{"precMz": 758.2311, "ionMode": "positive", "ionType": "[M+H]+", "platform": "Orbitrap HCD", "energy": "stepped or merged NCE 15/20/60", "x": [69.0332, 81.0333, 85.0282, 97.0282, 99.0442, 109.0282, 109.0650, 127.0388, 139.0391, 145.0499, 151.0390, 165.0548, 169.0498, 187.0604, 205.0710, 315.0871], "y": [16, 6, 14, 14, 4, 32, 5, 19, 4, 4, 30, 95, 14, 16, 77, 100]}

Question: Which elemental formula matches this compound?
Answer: C36H39NO17
Question: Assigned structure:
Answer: c1c(OC(=O)c2c(C)cc(OC(=O)c3c(C)cc(OC)cc3O)cc2OC2OC(CO)C(O)C(O)C2OC(C)=O)cc(O)c(C(=O)NC(C)C(=O)O)c1C
Question: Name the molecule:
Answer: Amidepsine I
